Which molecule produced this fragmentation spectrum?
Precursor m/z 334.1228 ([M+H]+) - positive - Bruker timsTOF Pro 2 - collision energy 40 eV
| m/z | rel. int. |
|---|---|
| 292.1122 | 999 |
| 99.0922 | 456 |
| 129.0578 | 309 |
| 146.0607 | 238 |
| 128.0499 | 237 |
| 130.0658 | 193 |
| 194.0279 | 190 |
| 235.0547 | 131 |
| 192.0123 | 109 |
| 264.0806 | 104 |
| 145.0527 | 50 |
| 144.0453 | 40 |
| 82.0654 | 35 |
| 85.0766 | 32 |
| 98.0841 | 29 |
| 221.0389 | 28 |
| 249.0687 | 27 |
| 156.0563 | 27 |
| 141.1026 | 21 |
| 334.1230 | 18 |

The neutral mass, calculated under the [M+H]+ assumption, is 334.1228 - 1.0073 = 333.1155 Da.
Q: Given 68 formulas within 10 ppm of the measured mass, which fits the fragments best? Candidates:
C14H13F2N7O +1.7 ppm, 100%
C16H19N3O3S +2.4 ppm, 100%
C17H12FN7 +5.1 ppm, 97%
C10H20N7O2PS +5.5 ppm, 99%
C13H17F2N3O5 +5.7 ppm, 91%
C16H19N3O3S or C14H13F2N7O? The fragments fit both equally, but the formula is C16H19N3O3S (+2.4 ppm, RDBE 9).
Consistent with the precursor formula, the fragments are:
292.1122 C14H18N3O2S+, loss of ketene (C2H2O)
130.0658 C9H8N+, loss of C7H12N2O3S
129.0578 C9H7N+, loss of C7H13N2O3S
128.0499 C9H6N+, loss of C7H14N2O3S
99.0922 C5H11N2+, loss of C11H9NO3S
Observed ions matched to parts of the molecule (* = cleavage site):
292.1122 *N1CCCN(S(=O)(=O)c2cccc3cnccc23)CC1
130.0658 *c1cccc2cnccc12
129.0578 *c1cccc2cnccc12
128.0499 *c1cccc2cnccc12
The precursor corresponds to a C16H19N3O3S species with structure CC(=O)N1CCCN(S(=O)(=O)c2cccc3cnccc23)CC1.
